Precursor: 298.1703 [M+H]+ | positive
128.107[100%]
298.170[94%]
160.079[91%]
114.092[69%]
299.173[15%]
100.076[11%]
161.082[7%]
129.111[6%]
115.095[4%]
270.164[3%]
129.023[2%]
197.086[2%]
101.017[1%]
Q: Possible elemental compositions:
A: C13H23N5OS (+2.3 ppm), C18H20FN3 (-3.7 ppm), C9H23N5O6 (-6.1 ppm), C12H27NO5S (+6.8 ppm), C17H25ClFN (-9.9 ppm); 19 CHNOPSFCl formulas within 10 ppm
Q: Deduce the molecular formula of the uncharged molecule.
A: C13H23N5OS
Q: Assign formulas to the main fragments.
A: 160.079 C7H14NOS+, 128.107 C7H14NO+, 114.092 C6H12NO+
Q: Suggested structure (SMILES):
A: CC1CN(CCSc2nnnn2C2CCCC2)CCO1
Q: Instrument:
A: Bruker timsTOF Pro 2
Q: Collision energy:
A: 20 eV
Q: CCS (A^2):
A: 170.5
